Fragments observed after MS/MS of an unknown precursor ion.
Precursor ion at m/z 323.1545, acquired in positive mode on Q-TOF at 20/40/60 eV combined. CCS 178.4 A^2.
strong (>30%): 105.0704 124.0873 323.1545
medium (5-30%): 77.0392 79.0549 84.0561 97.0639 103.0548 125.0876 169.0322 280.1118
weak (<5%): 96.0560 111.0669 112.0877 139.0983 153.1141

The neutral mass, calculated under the [M+H]+ assumption, is 323.1545 - 1.0073 = 322.1472 Da.
Formula: C15H22N4O2S, +2.7 ppm, RDBE 7 (one of 39 candidates at 10 ppm).
Which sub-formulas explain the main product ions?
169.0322 C8H9O2S+, loss of C7H14N4
124.0873 C6H10N3+, loss of C9H13NO2S
112.0877 C5H10N3+, loss of C10H13NO2S
105.0704 C8H9+, loss of C7H14N4O2S
103.0548 C8H7+, loss of C7H16N4O2S
84.0561 C3H6N3+, loss of C12H17NO2S
77.0392 C6H5+, loss of C9H18N4O2S; phenyl
Bond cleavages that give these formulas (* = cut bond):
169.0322 *S(=O)(=O)c1ccc(C)c(C)c1
124.0873 *Cc1nnc(C)n1CC
112.0877 *c1nnc(C)n1CC
105.0704 *c1ccc(C)c(C)c1
These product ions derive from CCn1c(C)nnc1CN(C)S(=O)(=O)c1ccc(C)c(C)c1, molecular formula C15H22N4O2S.
